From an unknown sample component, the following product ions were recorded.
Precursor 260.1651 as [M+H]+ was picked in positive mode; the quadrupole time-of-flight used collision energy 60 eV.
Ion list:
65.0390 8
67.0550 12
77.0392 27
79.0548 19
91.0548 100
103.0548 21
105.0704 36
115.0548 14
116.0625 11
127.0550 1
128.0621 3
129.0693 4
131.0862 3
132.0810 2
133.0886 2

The [M+H]+ assignment implies a neutral mass of 260.1651 - 1.0073 = 259.1578 Da.
Considering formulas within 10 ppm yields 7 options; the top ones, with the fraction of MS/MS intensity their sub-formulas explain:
C9H21N7S -0.4 ppm, 78%
C16H21NO2 +2.3 ppm, 99%
C6H19F2N7O2 +3.8 ppm, 54%
C9H18FN7O +8.2 ppm, 86%
C16H21NO2 accounts for the largest share of fragment intensity and is selected (+2.3 ppm, RDBE 7).
Fragment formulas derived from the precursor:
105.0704 C8H9+, loss of C8H13NO2
103.0548 C8H7+, loss of C8H15NO2
91.0548 C7H7+, loss of C9H15NO2; benzyl/tropylium
79.0548 C6H7+, loss of C10H15NO2
77.0392 C6H5+, loss of C10H17NO2; phenyl
Result: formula C16H21NO2, SMILES C1C=CCC1C(=O)NC(CO)C(C)c1ccccc1
